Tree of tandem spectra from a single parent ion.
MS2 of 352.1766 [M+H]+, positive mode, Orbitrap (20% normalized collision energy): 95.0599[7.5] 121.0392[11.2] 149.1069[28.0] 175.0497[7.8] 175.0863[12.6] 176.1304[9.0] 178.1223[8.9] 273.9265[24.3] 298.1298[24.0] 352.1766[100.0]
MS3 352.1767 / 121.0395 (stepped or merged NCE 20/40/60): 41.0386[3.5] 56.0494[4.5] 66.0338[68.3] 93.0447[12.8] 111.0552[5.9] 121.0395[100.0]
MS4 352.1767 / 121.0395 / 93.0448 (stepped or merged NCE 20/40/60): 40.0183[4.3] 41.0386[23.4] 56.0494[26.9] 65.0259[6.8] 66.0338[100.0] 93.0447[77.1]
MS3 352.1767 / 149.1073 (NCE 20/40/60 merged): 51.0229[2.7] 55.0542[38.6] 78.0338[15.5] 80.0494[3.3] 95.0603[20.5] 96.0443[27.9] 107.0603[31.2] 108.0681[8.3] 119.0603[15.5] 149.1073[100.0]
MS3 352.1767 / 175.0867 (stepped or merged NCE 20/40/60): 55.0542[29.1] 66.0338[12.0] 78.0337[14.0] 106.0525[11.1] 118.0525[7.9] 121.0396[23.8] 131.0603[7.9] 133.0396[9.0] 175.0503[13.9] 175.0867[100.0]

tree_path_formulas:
C19H22N5O2+, minus C13H17N3O gives C6H5N2O+, minus CO gives C5H5N2+
C19H22N5O2+, minus C10H9N3O2 gives C9H13N2+
C19H22N5O2+, minus C9H11N3O gives C10H11N2O+
Which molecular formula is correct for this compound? C19H21N5O2. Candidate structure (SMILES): n1[nH]c(-c2ccc(C)o2)c(C)c1NC(=O)c1ccc(NCC2CC2)nc1.
